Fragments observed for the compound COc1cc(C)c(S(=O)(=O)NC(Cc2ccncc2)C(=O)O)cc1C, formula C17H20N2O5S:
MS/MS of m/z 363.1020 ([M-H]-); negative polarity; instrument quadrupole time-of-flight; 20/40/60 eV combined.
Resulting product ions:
104.0513 19
120.0585 12
135.0816 29
148.0407 45
199.0437 100
214.0549 32
363.1021 61
Collision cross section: 185.9
